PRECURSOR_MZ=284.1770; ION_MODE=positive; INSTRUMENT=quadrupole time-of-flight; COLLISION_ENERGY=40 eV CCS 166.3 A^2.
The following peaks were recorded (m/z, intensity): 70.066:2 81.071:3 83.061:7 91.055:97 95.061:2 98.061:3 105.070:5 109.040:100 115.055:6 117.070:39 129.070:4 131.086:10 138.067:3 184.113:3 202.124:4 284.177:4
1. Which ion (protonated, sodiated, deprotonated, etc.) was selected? [M+H]+
2. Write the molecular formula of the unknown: C17H21N3O
3. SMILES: Cn1nccc1C(=O)N1CCCC1CCc1ccccc1
